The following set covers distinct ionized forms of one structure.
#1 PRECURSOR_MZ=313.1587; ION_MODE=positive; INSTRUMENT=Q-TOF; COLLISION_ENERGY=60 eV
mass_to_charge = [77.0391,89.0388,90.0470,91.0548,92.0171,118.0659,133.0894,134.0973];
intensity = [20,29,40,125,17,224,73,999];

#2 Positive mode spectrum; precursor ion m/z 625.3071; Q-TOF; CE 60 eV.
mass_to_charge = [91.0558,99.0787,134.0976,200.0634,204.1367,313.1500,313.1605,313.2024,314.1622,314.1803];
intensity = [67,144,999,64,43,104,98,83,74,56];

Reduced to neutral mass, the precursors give 312.1514 from 313.1587 as [M+H]+, 312.1499 from 625.3071 as [2M+H]+.
Empirical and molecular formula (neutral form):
C15H24N2O3S
Label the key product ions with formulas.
from the [M+H]+ precursor, 134.0973 C9H12N+; 133.0894 C9H11N+; 91.0548 C7H7+; 90.0470 C7H6+
Candidate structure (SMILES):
CC(NCc1ccc(S(=O)(=O)N(C)C)cc1)C1CCCO1
